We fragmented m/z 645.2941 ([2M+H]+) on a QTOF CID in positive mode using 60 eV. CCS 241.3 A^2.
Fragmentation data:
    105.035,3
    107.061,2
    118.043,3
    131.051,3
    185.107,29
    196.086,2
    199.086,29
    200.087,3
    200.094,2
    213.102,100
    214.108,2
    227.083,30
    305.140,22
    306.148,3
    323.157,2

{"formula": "C18H18N4O2", "precursor_ion": "C36H37N8O4+", "smiles": "Cc1cc(C)n(Cc2ccc(C(=O)Nc3cnccc3O)cc2)n1"}
